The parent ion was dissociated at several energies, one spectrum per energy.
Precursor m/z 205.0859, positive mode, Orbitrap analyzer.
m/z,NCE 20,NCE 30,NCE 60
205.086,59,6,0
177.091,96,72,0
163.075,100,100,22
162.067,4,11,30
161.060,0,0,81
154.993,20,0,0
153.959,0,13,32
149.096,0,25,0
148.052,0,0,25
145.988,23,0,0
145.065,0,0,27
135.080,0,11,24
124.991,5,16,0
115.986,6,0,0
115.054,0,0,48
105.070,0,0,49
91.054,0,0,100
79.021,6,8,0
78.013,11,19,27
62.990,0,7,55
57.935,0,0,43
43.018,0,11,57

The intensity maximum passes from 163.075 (C10H11O2+) at low energy to 91.054 (C7H7+) at high energy.
So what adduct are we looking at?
[M+H-H2O]+
Which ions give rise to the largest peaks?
177.091 C11H13O2+, 163.075 C10H11O2+, 162.067 C10H10O2+, 161.060 C10H9O2+, 149.096 C10H13O+, 148.052 C9H8O2+, 145.065 C10H9O+, 135.080 C9H11O+
Which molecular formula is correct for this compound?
C12H14O4
Any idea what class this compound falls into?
Azaphilones
Tentative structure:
CC1=CC2=C(C)C(=O)C(C)(O)C(O)C2=CO1
Record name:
(7R,8R)-7,8-dihydroxy-3,5,7-trimethyl-8H-isochromen-6-one
